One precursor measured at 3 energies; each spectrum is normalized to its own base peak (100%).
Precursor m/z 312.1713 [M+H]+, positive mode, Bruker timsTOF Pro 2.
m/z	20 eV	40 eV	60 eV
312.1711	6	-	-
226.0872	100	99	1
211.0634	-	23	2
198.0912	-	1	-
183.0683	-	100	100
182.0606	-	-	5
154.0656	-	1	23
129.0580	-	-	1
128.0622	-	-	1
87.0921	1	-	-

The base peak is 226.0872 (C14H12NO2+) when the collision energy is low and 183.0683 (C12H9NO+) when it is high.
1. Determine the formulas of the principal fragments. 226.0872 C14H12NO2+; 211.0634 C13H9NO2+; 183.0683 C12H9NO+; 154.0656 C11H8N+
2. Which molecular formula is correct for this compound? C18H21N3O2
3. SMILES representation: COc1cccc(Nc2ccccc2C(=O)N2CCC(N)C2)c1
